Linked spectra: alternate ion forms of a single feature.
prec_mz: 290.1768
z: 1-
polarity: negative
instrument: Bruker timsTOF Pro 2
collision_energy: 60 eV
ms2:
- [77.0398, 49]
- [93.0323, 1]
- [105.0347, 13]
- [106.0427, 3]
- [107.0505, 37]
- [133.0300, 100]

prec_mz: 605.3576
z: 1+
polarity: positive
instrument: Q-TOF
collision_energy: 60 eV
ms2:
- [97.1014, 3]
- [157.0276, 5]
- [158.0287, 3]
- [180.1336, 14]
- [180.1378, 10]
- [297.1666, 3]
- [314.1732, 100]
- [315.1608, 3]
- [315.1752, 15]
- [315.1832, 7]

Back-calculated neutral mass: 291.1841 from 290.1768 as [M-H]-; 291.1842 from 605.3576 as [2M+Na]+.
Formula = C17H25NO3
Fragments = from the [2M+Na]+ precursor, 314.1732 C17H25NNaO3+, 180.1378 C11H18NO+, 157.0276 C10H5O2+
Smiles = O=C(Cc1ccccc1O)N(CCO)CC1CCCCC1
Name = N-(cyclohexylmethyl)-N-(2-hydroxyethyl)-2-(2-hydroxyphenyl)acetamide
